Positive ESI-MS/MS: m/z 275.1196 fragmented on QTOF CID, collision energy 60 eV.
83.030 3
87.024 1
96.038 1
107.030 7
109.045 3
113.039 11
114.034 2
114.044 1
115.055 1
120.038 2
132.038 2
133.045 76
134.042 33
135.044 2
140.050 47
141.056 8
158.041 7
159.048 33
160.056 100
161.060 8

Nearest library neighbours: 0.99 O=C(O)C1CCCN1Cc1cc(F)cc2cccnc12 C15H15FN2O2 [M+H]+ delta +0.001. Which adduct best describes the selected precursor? [M+H]+. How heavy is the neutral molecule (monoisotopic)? 274.1118. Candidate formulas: C15H15FN2O2 (+2.1 ppm), C10H16ClFN6 (+5.2 ppm), C18H14N2O (+6.2 ppm), C10H21F2O4P (-8.1 ppm); 24 CHNOPSFCl formulas within 10 ppm. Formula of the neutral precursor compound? C15H15FN2O2. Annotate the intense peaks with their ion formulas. 160.056 C10H7FN+, 159.048 C10H6FN+, 140.050 C10H6N+. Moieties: carboxylic acid, tertiary amine, benzene ring, pyridine, pyrrolidine, aryl fluoride. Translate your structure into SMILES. O=C(O)C1CCN(Cc2cc(F)cc3cccnc23)C1.
